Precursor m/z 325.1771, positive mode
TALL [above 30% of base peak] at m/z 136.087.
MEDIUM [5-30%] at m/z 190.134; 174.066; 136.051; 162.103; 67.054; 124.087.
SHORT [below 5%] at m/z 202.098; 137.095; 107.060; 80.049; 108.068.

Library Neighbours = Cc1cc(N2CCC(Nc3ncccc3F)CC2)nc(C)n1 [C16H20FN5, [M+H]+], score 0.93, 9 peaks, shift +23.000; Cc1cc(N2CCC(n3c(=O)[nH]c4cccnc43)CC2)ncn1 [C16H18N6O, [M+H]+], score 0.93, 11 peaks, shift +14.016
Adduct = [M+H]+
Formula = C17H20N6O
Fragments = 190.134 C11H16N3+, 174.066 C9H8N3O+, 136.087 C7H10N3+
Name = 3-[1-(6-ethylpyrimidin-4-yl)piperidin-4-yl]-1H,2H,3H-imidazo[4,5-b]pyridin-2-one
Smiles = CCc1cc(N2CCC(n3c(=O)[nH]c4cccnc43)CC2)ncn1
Instrument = Orbitrap ID-X
Collision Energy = NCE 60%
